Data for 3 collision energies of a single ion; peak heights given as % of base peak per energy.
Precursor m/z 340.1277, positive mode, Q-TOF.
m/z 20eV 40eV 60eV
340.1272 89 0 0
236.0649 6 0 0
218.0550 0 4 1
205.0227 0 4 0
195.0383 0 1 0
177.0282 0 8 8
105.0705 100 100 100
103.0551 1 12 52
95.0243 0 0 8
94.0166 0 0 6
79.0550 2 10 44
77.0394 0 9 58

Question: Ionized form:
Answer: [M+H]+
Question: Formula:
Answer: C16H16F3N3O2
Question: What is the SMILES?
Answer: CN(CCc1ccccc1)C(=O)c1ccc(OCC(F)(F)F)nn1
